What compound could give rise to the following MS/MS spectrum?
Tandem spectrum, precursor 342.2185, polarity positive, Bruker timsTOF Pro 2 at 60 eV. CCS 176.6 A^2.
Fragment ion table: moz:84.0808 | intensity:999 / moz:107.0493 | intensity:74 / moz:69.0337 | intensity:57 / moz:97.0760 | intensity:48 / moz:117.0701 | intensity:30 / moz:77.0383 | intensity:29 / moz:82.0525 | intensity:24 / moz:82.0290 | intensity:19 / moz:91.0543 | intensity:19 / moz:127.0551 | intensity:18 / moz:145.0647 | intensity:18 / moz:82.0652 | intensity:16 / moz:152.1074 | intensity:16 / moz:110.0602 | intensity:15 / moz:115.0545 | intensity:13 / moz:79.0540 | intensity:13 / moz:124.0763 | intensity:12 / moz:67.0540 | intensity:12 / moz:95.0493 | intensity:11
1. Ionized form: [M+H]+
2. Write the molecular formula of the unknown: C20H27N3O2
3. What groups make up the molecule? amide, benzene ring, piperidine, imidazole
4. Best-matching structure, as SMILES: CCc1nccn1C1CCCN(C(=O)CCCOc2ccccc2)C1
